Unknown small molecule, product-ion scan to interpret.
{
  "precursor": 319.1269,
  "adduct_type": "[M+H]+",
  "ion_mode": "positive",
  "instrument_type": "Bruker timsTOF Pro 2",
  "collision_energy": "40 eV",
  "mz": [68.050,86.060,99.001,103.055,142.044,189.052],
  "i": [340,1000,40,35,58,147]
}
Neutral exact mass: 318.1191. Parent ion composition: C14H18F3N2O3+. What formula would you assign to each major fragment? 189.052 C9H8F3O+, 86.060 C4H8NO+, 68.050 C4H6N+. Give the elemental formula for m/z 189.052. C9H8F3O+. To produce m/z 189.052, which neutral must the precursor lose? C5H10N2O2. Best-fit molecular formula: C14H17F3N2O3. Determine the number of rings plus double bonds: 6. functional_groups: amide, alcohol, secondary amine, benzene ring, pyrrolidine, trifluoromethyl. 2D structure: O=C(NCCc1ccc(OC(F)(F)F)cc1)C1CC(O)CN1.
